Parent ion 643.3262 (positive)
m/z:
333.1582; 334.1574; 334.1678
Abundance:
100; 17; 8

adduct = [2M+Na]+
formula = C19H22N2O2
precursor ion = C38H44N4NaO4+
instrument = Bruker timsTOF Pro 2
collision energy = 20 eV
ccs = 261.6
